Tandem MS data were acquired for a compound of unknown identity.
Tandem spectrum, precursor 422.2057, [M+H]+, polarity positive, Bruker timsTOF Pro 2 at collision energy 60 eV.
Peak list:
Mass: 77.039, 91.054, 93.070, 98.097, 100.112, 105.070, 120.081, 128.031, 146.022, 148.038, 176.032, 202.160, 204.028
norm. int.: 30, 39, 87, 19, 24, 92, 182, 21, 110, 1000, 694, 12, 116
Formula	C22H26F3N3O2
Smiles	CC1CCCN(Cc2ccccc2CNC(=O)Cn2cc(C(F)(F)F)ccc2=O)C1
